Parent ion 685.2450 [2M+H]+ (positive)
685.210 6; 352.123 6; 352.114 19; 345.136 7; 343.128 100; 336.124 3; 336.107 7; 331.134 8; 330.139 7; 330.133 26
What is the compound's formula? C16H17F3N2O3
MS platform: Bruker timsTOF Pro 2
Collision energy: 20 eV
Collision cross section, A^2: 235.5
